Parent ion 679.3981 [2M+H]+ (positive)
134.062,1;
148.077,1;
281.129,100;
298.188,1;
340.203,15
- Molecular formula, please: C20H25N3O2
- Precursor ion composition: C40H51N6O4+
- Substructures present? amide, aniline nitrogen, benzene ring
- Structure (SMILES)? CC(=O)Nc1ccc(CNc2ccc(C(=O)NC(C)C)c(C)c2)cc1
- MS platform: Bruker timsTOF Pro 2
- CE: 40 eV
- Collision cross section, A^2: 252.1
